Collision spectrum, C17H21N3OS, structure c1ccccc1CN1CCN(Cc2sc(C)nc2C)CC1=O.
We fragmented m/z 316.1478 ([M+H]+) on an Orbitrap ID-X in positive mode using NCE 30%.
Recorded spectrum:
```text
91.0541  0.10
114.0370  0.36
126.0370  1.00
132.0806  0.07
175.1228  0.91
191.1177  0.07
203.1177  0.50
316.1474  0.39
```
